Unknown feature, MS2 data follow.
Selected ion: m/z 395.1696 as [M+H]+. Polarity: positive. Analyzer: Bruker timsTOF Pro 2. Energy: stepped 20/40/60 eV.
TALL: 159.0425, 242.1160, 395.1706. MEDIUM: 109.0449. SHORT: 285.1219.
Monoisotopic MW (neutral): 394.1617. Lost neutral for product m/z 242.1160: C6H7N3O2. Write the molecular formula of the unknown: C19H21F3N4O2. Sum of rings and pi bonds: 10. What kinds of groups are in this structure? amide; methoxy; tertiary amine; benzene ring; piperidine; trifluoromethyl. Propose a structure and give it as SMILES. COc1ccc(C(=O)NC2CCN(Cc3cccc(C(F)(F)F)c3)CC2)nn1. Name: 6-methoxy-N-(1-{[3-(trifluoromethyl)phenyl]methyl}piperidin-4-yl)pyridazine-3-carboxamide.
